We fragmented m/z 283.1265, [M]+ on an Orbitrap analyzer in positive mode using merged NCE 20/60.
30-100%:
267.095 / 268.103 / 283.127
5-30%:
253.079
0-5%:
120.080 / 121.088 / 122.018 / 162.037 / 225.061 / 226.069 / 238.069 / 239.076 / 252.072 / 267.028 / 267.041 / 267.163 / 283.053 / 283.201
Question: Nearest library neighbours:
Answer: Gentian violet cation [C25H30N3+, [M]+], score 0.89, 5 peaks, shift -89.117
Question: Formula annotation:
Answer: C17H19N2S+
Question: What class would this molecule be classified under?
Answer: Organoheterocyclic compounds > Benzothiazoles
Question: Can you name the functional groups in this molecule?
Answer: aniline nitrogen, benzene ring, thiazole
Question: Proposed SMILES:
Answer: Cc1ccc2c(c1)sc(-c1ccc(N(C)C)cc1)[n+]2C
Question: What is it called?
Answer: 4-(3,6-dimethyl-2,3-dihydro-1,3-benzothiazol-2-ylidene)-N,N-dimethylcyclohexa-2,5-dien-1-iminium
